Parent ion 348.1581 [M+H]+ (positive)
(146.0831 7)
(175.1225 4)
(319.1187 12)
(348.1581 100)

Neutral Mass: 347.1513
Candidate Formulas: C17H22ClN5O (-1.3 ppm), C20H23F2NS (-3.2 ppm), C13H28F2NO3PS (+3.6 ppm); 30 CHNOPSFCl formulas within 5 ppm
Formula: C17H22ClN5O
Fragments: 319.1187 C15H18ClN5O+; 175.1225 C11H15N2+; 146.0831 C9H10N2+
Groups: amide; aniline nitrogen; benzene ring; pyrazole; aryl chloride
Smiles: CCN(CC)c1ccc(C=NNC(=O)c2c(Cl)c(C)nn2C)cc1
Name: 4-chloro-N'-[4-(diethylamino)benzylidene]-1,3-dimethyl-1H-pyrazole-5-carbohydrazide
Instrument: Orbitrap ID-X
Collision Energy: 20% (normalized)
